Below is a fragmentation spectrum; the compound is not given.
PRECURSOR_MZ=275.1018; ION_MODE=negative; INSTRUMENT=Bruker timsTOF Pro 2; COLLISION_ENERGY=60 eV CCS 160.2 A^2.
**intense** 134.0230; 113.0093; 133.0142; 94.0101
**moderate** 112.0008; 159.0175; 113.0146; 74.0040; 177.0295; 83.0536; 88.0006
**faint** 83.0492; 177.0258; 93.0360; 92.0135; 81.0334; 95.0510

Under [M-H]-, neutral M equals 275.1018 + 1.0073 = 276.1091 Da.
Formula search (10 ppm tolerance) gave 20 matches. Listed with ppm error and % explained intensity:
C12H15F3N2O2 +1.9 ppm, 94%
C10H12N8O2 +2.7 ppm, 83%
C10H20N4OS2 +4.4 ppm, 80%
Peak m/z 94.0101 is consistent with C5HFN-, a subformula of C12H15F3N2O2 but not of C10H12N8O2.
Given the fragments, C12H15F3N2O2 is the most plausible formula (+1.9 ppm; RDBE 5).
Here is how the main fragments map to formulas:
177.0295 C6H4F3N2O-, loss of C6H10O
177.0258 C9H3F2N2-, loss of C3H11FO2
159.0175 C6H2F3N2-, loss of C6H12O2
134.0230 C5H3F3N-, loss of C7H11NO2
133.0142 C5H2F3N-, loss of C7H12NO2
112.0008 C5F2N-, loss of C7H14FNO2
94.0101 C5HFN-, loss of C7H13F2NO2
83.0492 C5H7O-, loss of C7H7F3N2O
74.0040 C5N-, loss of C7H14F3NO2
Formula C12H15F3N2O2 - structure O=C(NCC1CCCC1O)c1ccc(C(F)(F)F)[nH]1.
